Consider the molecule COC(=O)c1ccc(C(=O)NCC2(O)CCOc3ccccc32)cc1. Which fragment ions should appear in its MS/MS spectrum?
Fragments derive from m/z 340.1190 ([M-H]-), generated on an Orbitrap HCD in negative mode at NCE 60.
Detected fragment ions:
41.9980: 0.23
93.0339: 0.17
120.0209: 0.07
121.0288: 1.00
147.0444: 0.09
